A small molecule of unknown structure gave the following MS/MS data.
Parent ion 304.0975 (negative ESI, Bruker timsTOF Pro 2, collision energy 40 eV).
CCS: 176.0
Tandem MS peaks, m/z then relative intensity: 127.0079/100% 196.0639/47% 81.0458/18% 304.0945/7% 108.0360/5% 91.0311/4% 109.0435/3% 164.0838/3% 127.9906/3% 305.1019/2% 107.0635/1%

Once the [M-H]- adduct is accounted for, M = 304.0975 + 1.0073 = 305.1048 Da.
Within 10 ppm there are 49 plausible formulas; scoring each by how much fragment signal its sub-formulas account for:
C9H13F2N7O3 -0.1 ppm, 99%
C11H19N3O5S +0.8 ppm, 99%
C14H16ClN5O +1.4 ppm, 99%
C13H16N5O2P +2.0 ppm, 99%
NOTE: C14H16ClN5O and C9H13F2N7O3 tie on coverage -> reporting C14H16ClN5O (+1.4 ppm, RDBE 9)
Key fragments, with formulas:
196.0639 C9H11ClN3-, loss of C5H4N2O
164.0838 C8H10N3O-, loss of C6H5ClN2
127.0079 C5H4ClN2-, loss of C9H11N3O
91.0311 C5H3N2-, loss of C9H12ClN3O
81.0458 C4H5N2-, loss of C10H10ClN3O
Note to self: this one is Cc1[nH]ncc1C(=O)N1CCN(c2ccncc2Cl)CC1, C14H16ClN5O.
